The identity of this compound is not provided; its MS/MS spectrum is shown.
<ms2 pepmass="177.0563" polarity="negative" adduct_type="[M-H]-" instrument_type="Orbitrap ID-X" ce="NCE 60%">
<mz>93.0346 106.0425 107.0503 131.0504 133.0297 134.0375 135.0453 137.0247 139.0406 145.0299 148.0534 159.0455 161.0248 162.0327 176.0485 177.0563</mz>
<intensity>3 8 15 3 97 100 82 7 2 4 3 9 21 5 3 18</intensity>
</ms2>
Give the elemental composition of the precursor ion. C10H9O3-
Name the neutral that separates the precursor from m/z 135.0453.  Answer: C2H2O
Molecular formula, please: C10H10O3
Note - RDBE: 6
Any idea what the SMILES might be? C(=Cc1ccc(O)c(O)c1)C(C)=O
Compound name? Osmundacetone
Primary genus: Inonotus
